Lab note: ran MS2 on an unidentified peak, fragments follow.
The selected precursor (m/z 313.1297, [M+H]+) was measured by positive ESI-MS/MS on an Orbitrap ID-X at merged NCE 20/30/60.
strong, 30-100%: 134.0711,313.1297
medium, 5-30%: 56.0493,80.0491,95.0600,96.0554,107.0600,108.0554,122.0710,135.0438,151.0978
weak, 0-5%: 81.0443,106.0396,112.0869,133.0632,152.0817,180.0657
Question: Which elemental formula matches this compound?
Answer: C16H16N4O3
Question: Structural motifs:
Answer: amide, benzene ring, pyrimidine
Question: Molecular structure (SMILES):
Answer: O=C(Cc1ccc2c(c1)OCO2)N1CC(Nc2ccncn2)C1
